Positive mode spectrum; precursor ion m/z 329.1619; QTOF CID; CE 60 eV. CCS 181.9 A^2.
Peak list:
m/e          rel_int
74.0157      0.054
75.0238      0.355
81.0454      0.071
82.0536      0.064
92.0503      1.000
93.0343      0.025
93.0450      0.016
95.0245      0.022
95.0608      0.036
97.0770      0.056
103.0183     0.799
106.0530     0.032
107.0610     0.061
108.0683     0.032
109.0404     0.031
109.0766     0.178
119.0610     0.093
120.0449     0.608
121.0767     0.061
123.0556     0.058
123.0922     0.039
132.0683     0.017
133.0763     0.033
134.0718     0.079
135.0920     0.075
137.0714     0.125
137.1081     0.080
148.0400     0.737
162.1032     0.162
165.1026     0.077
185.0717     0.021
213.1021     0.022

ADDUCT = [M+H]+
NEUTRAL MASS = 328.1535
PRECURSOR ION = C17H21N4O3+
FRAGMENTS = 162.1032 C9H12N3+; 148.0400 C8H6NO2+; 137.0714 C7H9N2O+; 120.0449 C7H6NO+; 109.0766 C6H9N2+; 103.0183 C7H3O+; 92.0503 C6H6N+; 75.0238 C6H3+
FORMULA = C17H20N4O3
RDBE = 10
GROUPS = amide, benzene ring, imidazole
SMILES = CCn1ccnc1C1OCCC1NC(=O)c1cccc(C(N)=O)c1
